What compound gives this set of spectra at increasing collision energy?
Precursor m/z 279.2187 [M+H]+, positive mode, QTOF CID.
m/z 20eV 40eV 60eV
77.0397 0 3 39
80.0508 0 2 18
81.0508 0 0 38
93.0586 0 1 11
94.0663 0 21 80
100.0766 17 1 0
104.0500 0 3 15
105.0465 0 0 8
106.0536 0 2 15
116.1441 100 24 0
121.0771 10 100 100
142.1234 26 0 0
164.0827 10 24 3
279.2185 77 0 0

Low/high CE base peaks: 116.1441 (C7H18N+) / 121.0771 (C7H9N2+).
Formula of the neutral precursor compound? C15H26N4O. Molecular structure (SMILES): CC(C)CN(C(=O)NC1CCc2[nH]ncc2C1)C(C)C.
